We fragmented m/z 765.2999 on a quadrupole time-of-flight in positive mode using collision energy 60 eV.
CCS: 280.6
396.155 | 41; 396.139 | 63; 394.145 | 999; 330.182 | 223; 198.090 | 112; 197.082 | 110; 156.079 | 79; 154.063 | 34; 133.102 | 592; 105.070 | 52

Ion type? [2M+Na]+
What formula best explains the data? C21H25NO3S
Assigned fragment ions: 394.145 C21H25NNaO3S+; 156.079 C9H11NNa+; 133.102 C10H13+
Title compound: 2-{[4-(propan-2-yl)phenyl]methanesulfonyl}-1-(1,2,3,4-tetrahydroisoquinolin-2-yl)ethan-1-one
Top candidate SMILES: c1(C(C)C)ccc(CS(=O)(=O)CC(=O)N2CCc3ccccc3C2)cc1
